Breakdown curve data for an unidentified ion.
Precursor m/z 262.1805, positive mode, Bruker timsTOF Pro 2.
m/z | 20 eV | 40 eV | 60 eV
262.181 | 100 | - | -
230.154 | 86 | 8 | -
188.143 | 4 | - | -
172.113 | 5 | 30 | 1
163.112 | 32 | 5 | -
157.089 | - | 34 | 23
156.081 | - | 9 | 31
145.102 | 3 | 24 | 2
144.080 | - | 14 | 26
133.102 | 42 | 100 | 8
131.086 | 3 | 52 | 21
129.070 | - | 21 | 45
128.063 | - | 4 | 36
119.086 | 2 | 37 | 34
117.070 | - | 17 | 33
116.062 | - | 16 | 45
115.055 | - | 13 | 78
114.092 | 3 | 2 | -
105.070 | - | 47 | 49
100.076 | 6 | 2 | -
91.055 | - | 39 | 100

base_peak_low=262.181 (C16H24NO2+); base_peak_high=91.055 (C7H7+)
- Which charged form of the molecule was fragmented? [M+H-CH3OH]+
- So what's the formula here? C17H27NO3
- Structure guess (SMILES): c1c(C)ccc(C)c1C1CN(CC(OC)OC)C(C)CO1
